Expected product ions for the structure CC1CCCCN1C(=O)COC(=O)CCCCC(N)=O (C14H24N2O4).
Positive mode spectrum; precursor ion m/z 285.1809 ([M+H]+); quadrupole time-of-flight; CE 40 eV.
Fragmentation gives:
w ≤ 5 %: 100.1125 [C6H14N+] / 112.1125 [C7H14N+] / 140.1078 [C8H14NO+]
m 5–30 %: 82.0661 [C5H8N+] / 83.0500 [C5H7O+] / 88.0403 [C3H6NO2+] / 98.0970 [C6H12N+] / 110.0605 [C6H8NO+] / 128.0715 [C6H10NO2+]
s > 30 %: 100.0762 [C5H10NO+] / 111.0447 [C6H7O2+] / 158.1183 [C8H16NO2+]
